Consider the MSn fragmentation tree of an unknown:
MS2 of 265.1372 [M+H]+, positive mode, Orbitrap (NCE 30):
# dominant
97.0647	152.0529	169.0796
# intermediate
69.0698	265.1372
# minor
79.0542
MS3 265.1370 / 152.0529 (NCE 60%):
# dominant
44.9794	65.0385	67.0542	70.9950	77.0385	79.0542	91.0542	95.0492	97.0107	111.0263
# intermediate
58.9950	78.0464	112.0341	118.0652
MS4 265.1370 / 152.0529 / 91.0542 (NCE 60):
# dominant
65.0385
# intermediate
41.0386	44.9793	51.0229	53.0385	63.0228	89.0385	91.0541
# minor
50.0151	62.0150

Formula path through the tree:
C14H21N2OS+, minus C6H11NO gives C8H10NS+, minus CH3NS gives C7H7+
Formula	C14H20N2OS
Smiles	CC1(C)CC1C(=O)NCc1nc2c(s1)CCCC2
